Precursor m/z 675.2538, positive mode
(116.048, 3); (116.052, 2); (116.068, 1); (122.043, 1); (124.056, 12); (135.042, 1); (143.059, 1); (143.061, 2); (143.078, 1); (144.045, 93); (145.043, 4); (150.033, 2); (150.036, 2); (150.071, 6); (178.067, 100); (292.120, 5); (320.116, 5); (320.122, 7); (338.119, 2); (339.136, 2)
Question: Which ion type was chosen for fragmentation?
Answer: [2M+H]+
Question: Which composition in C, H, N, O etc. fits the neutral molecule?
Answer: C19H16FN3O2
Question: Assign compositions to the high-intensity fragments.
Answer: 150.071 C9H9FN+, 144.045 C9H6NO+, 124.056 C7H7FN+, 116.048 C8H6N+
Question: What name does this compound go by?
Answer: 3-(cyanomethyl)-N-[1-(2-fluorophenyl)-2-oxopyrrolidin-3-yl]benzamide
Question: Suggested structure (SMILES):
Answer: N#CCc1cccc(C(=O)NC2CCN(c3ccccc3F)C2=O)c1
Question: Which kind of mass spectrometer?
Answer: Bruker timsTOF Pro 2
Question: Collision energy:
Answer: 60 eV
Question: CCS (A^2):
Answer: 243.8
